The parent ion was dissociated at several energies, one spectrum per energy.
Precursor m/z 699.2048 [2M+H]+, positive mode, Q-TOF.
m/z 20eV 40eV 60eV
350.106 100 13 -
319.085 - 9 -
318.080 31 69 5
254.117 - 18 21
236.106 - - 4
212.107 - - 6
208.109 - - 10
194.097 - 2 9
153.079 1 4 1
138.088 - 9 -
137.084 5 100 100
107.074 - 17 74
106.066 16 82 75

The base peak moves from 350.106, C17H20NO5S+, at the lowest energy to 137.084, C8H11NO+, at the highest.
Write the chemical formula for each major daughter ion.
350.106 C17H20NO5S+, 318.080 C16H16NO4S+, 137.084 C8H11NO+, 107.074 C7H9N+, 106.066 C7H8N+
Identify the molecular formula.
C17H19NO5S
Top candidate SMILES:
COCc1cccc(NS(=O)(=O)c2ccc(CCC(=O)O)cc2)c1
